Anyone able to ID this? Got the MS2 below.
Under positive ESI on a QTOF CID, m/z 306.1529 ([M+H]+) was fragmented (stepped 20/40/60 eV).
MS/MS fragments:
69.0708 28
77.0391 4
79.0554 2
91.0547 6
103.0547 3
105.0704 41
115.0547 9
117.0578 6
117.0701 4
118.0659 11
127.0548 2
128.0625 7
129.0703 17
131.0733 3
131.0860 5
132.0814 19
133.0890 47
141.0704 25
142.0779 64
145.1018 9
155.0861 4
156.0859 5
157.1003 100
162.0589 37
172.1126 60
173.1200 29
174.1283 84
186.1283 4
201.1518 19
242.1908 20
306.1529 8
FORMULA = C17H23NO2S
SMILES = Cc1ccc(C23CC2CN(S(=O)(=O)C2(C)CC2C)C3)cc1
